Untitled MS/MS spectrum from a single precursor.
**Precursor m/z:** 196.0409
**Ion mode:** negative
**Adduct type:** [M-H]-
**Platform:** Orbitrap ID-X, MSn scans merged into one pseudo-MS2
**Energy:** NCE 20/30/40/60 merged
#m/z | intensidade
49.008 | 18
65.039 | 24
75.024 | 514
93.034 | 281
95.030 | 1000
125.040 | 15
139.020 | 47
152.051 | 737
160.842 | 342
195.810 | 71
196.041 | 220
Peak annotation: 152.051 C8H7FNO-, 95.030 C6H4F-, 75.024 C6H3-. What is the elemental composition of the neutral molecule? C9H8FNO3. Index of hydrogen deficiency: 6. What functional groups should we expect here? carboxylic acid; amide; benzene ring; aryl fluoride. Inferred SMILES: O=C(O)CNC(=O)c1cccc(F)c1. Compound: (3-Fluoro-benzoylamino)-acetic acid.
